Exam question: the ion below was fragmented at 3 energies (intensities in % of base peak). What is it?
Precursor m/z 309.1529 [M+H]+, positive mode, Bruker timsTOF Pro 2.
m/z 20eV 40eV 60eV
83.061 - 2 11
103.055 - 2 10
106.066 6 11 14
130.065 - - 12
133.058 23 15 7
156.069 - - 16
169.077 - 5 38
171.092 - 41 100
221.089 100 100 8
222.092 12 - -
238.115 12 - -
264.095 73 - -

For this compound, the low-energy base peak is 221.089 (C12H11F2N2+) and the high-energy base peak is 171.092 (C11H11N2+).
Formula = C15H18F2N4O
Smiles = CCNC(=O)NC(Cc1nccn1C(F)F)c1ccccc1
